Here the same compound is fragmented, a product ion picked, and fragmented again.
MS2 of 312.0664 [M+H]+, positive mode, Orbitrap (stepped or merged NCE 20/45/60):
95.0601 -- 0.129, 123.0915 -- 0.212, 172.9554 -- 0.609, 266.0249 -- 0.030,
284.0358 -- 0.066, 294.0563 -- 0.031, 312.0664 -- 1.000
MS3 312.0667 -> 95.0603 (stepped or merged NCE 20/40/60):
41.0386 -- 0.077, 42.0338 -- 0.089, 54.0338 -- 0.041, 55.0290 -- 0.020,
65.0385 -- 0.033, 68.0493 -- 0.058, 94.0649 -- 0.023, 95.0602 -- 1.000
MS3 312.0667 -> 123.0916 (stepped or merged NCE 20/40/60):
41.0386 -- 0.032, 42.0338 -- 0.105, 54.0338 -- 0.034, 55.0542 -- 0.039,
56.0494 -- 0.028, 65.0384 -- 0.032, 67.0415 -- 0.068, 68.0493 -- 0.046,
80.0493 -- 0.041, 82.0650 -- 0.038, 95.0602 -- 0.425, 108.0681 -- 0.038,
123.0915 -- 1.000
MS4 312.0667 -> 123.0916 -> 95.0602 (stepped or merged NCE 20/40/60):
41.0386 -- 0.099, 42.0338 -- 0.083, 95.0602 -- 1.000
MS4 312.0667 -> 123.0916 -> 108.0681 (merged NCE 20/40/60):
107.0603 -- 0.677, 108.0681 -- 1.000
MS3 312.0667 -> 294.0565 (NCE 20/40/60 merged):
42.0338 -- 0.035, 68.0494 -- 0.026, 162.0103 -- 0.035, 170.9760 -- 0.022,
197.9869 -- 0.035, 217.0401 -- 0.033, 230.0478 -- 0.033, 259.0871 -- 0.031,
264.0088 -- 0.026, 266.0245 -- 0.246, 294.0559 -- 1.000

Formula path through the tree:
C14H16Cl2N3O+ -(C9H9Cl2NO)-> C5H7N2+
C14H16Cl2N3O+ -(C7H5Cl2NO)-> C7H11N2+ -(C2H4)-> C5H7N2+
C14H16Cl2N3O+ -(C7H5Cl2NO)-> C7H11N2+ -(CH3)-> C6H8N2+
C14H16Cl2N3O+ -(H2O)-> C14H14Cl2N3+
FORMULA: C14H15Cl2N3O
SMILES: CCn1nc(C)c(NC(=O)c2c(Cl)cccc2Cl)c1C
